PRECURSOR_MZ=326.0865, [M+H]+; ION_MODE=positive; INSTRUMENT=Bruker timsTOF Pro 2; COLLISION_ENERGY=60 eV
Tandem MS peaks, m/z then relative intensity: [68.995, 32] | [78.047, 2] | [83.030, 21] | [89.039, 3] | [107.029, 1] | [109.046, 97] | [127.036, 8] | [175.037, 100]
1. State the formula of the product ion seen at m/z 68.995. CF3+
2. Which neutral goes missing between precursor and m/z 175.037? C5H5N5O
3. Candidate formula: C13H10F3N5O2
4. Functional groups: benzene ring, pyrazole, trifluoromethyl
5. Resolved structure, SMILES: Cn1ncc2c(=O)n(Cc3ccc(OC(F)(F)F)cc3)nnc21
